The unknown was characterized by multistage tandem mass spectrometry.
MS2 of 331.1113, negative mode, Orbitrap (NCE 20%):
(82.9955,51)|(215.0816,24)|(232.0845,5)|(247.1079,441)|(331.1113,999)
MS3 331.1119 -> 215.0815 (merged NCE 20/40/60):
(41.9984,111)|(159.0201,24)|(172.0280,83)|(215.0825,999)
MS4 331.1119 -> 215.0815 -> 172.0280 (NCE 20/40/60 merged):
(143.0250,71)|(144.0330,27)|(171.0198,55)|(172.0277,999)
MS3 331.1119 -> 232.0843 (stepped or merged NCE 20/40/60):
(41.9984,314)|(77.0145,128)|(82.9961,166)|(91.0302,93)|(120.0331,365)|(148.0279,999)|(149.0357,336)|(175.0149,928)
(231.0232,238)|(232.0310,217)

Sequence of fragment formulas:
C17H19N2O3S- -(C5H8OS)-> C12H11N2O2- -(C3H7)-> C9H4N2O2-
C17H19N2O3S- -(C5H7S)-> C12H12N2O3-
Question: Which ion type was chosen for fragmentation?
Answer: [M-H]-
Question: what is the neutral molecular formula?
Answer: C17H20N2O3S
Question: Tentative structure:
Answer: CCCCC(=O)Nc1ccc(NC(=O)c2cccs2)cc1OC
